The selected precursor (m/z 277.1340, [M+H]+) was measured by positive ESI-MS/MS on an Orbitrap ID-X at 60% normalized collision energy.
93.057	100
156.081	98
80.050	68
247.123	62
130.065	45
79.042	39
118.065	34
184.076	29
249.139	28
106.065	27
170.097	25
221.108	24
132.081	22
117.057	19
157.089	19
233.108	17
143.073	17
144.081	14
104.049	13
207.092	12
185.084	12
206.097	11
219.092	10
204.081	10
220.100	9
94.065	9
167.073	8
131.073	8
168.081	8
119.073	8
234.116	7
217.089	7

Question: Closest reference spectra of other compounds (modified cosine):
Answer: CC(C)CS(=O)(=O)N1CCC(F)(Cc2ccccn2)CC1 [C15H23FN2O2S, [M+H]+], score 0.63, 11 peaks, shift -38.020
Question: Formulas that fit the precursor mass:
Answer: C12H21ClF4 (-0.2 ppm), C18H16N2O (+1.7 ppm), C6H19F2N6O2P (-2.9 ppm), C8H17FN8S (-5.0 ppm); 12 CHNOPSFCl formulas within 5 ppm
Question: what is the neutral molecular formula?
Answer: C18H16N2O
Question: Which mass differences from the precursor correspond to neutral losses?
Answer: CH2O (formaldehyde) to 247.123
Question: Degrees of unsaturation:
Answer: 12
Question: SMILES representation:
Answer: O=C1C(=Cc2ccncc2)CCCC1=Cc1ccncc1
Question: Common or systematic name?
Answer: SC66
